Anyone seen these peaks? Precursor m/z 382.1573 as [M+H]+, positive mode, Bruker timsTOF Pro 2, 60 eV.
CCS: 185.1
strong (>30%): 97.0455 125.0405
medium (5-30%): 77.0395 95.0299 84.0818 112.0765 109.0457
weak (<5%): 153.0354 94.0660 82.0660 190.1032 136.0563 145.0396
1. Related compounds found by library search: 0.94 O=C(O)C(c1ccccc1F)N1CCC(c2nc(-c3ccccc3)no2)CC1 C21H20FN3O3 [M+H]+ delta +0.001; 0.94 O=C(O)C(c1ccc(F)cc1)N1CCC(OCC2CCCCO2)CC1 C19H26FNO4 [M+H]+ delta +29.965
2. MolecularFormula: C21H20FN3O3
3. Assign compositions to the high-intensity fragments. 125.0405 C7H6FO+, 112.0765 C6H10NO+, 97.0455 C6H6F+, 95.0299 C6H4F+, 84.0818 C5H10N+
4. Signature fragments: 109.0457 = fluorobenzyl, 84.0818 = tetrahydropyridinium (piperidine type)
5. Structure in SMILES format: C1CN(C(C(=O)O)c2ccc(F)cc2)CCC1c1nc(-c2ccccc2)no1
